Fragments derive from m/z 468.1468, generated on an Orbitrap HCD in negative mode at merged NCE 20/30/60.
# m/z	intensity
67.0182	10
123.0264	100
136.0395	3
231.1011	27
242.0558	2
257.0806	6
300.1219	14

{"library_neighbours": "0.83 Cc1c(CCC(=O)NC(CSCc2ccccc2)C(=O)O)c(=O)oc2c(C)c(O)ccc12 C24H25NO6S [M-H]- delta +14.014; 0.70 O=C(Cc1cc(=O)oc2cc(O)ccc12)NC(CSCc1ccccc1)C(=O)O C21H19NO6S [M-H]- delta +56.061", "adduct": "[M-H]-", "formula": "C25H27NO6S", "precursor_ion": "C25H26NO6S-", "fragments": "300.1219 C17H18NO4-, 257.0806 C15H13O4-, 231.1011 C14H15O3-, 123.0264 C7H7S-", "class": "Organic acids and derivatives / Carboxylic acids and derivatives", "groups": "carboxylic acid; amide; methoxy; thioether; benzene ring", "name": "EiM07-20368", "smiles": "COc1ccc2c(C)c(CCC(=O)NC(CSCc3ccccc3)C(=O)O)c(=O)oc2c1C"}
